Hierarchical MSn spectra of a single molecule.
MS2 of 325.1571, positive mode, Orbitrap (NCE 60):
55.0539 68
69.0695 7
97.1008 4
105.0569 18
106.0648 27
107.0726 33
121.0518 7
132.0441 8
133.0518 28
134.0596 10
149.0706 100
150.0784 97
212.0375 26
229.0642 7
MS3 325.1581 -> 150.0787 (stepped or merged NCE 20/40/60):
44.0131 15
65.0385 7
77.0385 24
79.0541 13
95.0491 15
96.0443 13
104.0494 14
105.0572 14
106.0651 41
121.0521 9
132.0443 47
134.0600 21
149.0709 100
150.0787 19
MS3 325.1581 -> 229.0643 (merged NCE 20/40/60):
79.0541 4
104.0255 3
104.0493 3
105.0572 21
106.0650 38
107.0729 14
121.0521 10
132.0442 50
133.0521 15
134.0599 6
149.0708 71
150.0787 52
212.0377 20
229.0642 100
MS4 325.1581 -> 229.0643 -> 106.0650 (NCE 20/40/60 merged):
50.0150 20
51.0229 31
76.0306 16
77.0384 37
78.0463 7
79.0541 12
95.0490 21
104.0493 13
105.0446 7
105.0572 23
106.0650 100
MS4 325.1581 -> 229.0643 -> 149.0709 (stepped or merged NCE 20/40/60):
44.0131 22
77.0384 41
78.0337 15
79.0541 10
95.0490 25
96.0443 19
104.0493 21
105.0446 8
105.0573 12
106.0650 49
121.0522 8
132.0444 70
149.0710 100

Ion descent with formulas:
C16H25N2O3S+ -(C8H15O2S)-> C8H10N2O+
C16H25N2O3S+ -(C7H12)-> C9H13N2O3S+ -(C2H5NO3S)-> C7H8N+
C16H25N2O3S+ -(C7H12)-> C9H13N2O3S+ -(CH4O2S)-> C8H9N2O+
So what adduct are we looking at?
[M+H]+
Write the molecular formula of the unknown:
C16H24N2O3S
Which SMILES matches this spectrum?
CN(c1ccc(C(=O)NC2CCCCCC2)cc1)S(C)(=O)=O
Identified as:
N-cycloheptyl-4-[methyl(methylsulfonyl)amino]benzamide
